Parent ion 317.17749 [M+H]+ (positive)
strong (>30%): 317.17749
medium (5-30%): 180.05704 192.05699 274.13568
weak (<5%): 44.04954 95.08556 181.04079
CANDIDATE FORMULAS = C17H21FN4O (+0.9 ppm), C16H28O4S (-2.0 ppm), C17H29FS2 (+2.3 ppm); 12 CHNOPSFCl formulas within 5 ppm
FORMULA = C17H21FN4O
FRAGMENTS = 274.13568 C15H17FN3O+; 192.05699 C9H7FN3O+; 180.05704 C8H7FN3O+
GROUPS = amide, tertiary amine, benzene ring, piperidine, pyrrolidine, imidazole, aryl fluoride
SMILES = CN1CCC2(CCCN2C(=O)c2cc(F)cc3[nH]cnc23)CC1
INSTRUMENT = Orbitrap ID-X
COLLISION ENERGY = NCE 20
